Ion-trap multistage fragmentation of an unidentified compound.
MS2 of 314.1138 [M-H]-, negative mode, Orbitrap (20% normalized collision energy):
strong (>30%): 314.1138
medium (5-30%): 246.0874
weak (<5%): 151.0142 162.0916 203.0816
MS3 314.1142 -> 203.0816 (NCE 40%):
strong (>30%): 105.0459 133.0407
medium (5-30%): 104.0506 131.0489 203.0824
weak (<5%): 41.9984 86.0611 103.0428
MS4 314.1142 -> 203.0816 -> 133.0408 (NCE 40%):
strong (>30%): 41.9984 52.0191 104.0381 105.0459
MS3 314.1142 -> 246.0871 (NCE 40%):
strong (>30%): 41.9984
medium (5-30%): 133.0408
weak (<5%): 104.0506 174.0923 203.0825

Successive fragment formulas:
C16H16N3O4- -(C5H5NO2)-> C11H11N2O2- -(C4H6O)-> C7H5N2O-
C16H16N3O4- -(C4H4O)-> C12H12N3O3-
Formula	C16H17N3O4
Smiles	CCCC(=O)Nc1ccc(C(=O)NNC(=O)c2ccco2)cc1
